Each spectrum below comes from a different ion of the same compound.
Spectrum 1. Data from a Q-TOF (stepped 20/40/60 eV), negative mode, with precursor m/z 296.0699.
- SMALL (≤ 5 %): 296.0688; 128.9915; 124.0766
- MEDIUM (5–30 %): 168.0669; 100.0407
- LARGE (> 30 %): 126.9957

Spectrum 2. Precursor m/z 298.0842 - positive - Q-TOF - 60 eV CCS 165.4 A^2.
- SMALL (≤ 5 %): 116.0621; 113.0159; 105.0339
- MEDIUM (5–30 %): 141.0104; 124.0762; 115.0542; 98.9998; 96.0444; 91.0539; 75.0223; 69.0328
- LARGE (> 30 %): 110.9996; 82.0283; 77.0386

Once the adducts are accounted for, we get 297.0772 from 296.0699 as [M-H]-, 297.0769 from 298.0842 as [M+H]+.
Which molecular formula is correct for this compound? C14H16ClNO4. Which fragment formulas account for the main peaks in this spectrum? from the [M-H]- precursor, 168.0669 C8H10NO3-; 126.9957 C6H4ClO-; 100.0407 C4H6NO2-. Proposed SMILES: O=C(CCCOc1ccccc1Cl)NC1(C(=O)O)CC1.
